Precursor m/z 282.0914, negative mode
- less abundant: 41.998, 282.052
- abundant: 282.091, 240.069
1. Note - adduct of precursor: [M-H]-
2. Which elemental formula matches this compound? C12H17N3O3S
3. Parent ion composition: C12H16N3O3S-
4. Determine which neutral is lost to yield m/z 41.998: C11H16N2O2S
5. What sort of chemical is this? Lipids and lipid-like molecules > Prenol lipids > Monoterpenoids
6. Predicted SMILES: CC(C)c1ccc(C(=O)N=C(N)N)cc1S(C)(=O)=O
7. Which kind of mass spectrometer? Orbitrap ID-X
8. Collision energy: 20% (normalized)
